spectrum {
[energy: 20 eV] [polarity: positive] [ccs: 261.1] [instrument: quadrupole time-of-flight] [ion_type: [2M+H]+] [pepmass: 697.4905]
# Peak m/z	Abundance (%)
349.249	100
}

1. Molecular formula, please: C20H32N2O3
